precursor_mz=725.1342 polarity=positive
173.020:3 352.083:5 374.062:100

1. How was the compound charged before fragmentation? [2M+Na]+
2. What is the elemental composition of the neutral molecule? C17H12F3NO4
3. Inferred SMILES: O=C(O)C1CN(C(=O)c2cccc(C(F)(F)F)c2)c2ccccc2O1
4. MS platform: Bruker timsTOF Pro 2
5. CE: 20/40/60 eV combined
